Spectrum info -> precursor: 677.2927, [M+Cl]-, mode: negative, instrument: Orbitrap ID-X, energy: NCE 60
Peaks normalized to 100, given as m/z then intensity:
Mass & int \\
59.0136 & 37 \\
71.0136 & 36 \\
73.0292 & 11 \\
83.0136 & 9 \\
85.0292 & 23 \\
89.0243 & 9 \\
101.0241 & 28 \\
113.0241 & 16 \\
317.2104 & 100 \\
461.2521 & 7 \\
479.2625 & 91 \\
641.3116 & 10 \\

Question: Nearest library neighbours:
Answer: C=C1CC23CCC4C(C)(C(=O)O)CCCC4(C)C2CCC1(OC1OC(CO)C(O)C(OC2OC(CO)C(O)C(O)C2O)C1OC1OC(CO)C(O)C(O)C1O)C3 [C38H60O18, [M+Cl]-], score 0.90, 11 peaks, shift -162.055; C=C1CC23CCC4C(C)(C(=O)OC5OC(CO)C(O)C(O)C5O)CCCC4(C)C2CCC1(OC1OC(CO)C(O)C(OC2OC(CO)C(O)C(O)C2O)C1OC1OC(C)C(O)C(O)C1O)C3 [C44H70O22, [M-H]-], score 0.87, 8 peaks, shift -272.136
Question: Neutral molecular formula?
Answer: C32H50O13
Question: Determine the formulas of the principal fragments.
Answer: 479.2625 C26H39O8-, 317.2104 C20H29O3-, 59.0136 C2H3O2-
Question: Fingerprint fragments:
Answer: 113.0241 = hexuronic-acid or hexose ring fragment; 59.0136 = acetate or sugar cross-ring ion
Question: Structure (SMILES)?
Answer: C=C1CC23CCC4C(C)(C(=O)O)CCCC4(C)C2CCC1(OC1OC(CO)C(O)C(O)C1OC1OC(CO)C(O)C(O)C1O)C3
Question: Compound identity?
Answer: Steviolbioside
Question: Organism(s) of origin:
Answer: Stevia rebaudiana
